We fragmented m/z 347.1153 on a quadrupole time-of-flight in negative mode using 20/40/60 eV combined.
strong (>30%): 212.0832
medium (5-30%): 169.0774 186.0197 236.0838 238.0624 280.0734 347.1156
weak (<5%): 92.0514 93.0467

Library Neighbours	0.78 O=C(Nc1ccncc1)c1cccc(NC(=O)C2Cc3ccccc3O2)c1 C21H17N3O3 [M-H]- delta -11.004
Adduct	[M-H]-
Candidate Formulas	C19H16N4O3 (+1.0 ppm), C14H19F3N4OS (-1.7 ppm), C9H25N4O6PS (-1.9 ppm); 88 CHNOPSFCl formulas within 10 ppm
Formula	C19H16N4O3
Precursor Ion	C19H15N4O3-
Fragments	238.0624 C13H8N3O2-; 212.0832 C12H10N3O-; 169.0774 C11H9N2-
Smiles	O=C(Nc1ccncc1)c1cccc(NC(=O)c2conc2C2CC2)c1
